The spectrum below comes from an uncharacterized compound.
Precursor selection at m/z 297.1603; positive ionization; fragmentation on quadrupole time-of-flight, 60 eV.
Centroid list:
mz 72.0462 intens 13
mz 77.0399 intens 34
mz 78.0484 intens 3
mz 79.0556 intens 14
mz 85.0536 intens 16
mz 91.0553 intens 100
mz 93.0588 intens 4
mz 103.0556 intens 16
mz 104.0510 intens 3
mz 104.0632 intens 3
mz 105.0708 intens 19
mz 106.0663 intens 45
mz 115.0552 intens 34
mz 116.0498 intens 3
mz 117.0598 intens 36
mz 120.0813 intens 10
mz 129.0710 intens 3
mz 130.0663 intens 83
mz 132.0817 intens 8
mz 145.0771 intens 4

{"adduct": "[M+H]+", "formula": "C18H20N2O2", "smiles": "O=C(CN1CCOCC1c1ccccc1)Nc1ccccc1"}
